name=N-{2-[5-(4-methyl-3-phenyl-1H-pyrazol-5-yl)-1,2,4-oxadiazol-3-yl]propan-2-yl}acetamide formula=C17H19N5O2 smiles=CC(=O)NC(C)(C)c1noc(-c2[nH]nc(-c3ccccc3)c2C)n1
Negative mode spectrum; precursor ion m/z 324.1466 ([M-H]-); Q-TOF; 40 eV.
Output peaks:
79.0300 : 3 C4H3N2- | 157.0773 : 100 C10H9N2- | 182.0722 : 22 | 198.0672 : 16 | 225.0783 : 54 C12H9N4O- | 264.1252 : 8 C15H14N5-
CCS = 186.6
